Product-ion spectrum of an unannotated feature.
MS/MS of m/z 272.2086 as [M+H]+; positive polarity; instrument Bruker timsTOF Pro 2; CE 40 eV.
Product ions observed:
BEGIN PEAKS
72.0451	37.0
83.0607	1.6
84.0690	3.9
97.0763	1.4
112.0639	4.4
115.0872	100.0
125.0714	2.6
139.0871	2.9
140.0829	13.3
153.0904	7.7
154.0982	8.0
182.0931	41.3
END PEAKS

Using [M+H]+, the arithmetic 272.2086 - 1.0073 gives 271.2013 Da for M.
Restricting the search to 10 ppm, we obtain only C12H25N5O2 (deviation +1.8 ppm, RDBE 3).
Which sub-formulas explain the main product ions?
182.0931 C8H12N3O2+, loss of C4H14N2
154.0982 C7H12N3O+, loss of C5H14N2O
140.0829 C6H10N3O+, loss of C6H16N2O
115.0872 C5H11N2O+, loss of C7H15N3O
84.0690 C4H8N2+, loss of C8H18N3O2
72.0451 C3H6NO+, loss of C9H20N4O
Annotation: CN(C)C(=O)NCCN1CCN(C(=O)N(C)C)CC1, C12H25N5O2
